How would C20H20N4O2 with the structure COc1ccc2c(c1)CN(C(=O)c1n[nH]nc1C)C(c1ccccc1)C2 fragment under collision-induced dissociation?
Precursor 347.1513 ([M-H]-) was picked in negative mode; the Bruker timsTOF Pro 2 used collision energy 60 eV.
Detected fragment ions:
65.998; 36 / 117.022; 28 / 132.045; 44 / 144.045; 21 / 172.052; 15 / 185.035; 29 / 220.077; 100 / 222.093; 19
